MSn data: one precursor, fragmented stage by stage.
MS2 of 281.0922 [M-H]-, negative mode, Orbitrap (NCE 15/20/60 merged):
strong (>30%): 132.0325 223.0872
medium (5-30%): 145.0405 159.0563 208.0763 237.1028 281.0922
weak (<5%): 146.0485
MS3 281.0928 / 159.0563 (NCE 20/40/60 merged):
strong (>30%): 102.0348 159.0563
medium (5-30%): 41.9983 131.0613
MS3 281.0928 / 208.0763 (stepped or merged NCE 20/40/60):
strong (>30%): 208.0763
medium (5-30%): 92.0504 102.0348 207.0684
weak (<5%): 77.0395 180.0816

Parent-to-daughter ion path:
C16H13N2O3-, minus C7H6O2 gives C9H7N2O-
C16H13N2O3-, minus C2H3NO2 gives C14H10NO-
Neutral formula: C16H14N2O3. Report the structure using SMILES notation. C(=O)(O)COc1nn(Cc2ccccc2)c2ccccc12. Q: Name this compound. bendazac.
